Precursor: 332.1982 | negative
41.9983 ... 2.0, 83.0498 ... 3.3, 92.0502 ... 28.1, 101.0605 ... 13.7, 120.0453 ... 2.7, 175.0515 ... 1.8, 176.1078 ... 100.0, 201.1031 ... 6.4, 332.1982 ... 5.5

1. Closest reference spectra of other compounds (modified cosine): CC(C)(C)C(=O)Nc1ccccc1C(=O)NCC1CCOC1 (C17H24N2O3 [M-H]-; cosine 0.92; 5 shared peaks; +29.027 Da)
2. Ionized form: [M-H]-
3. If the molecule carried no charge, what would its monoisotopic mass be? 333.2052
4. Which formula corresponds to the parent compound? C18H27N3O3
5. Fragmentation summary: 201.1031 C12H13N2O-; 176.1078 C11H14NO-; 92.0502 C6H6N-; 83.0498 C5H7O-
6. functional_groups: amide, tertiary amine, benzene ring, morpholine
7. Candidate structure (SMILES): CC(C)(C)C(=O)Nc1ccccc1C(=O)NCCN1CCOCC1
8. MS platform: Orbitrap ID-X
9. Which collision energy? NCE 60
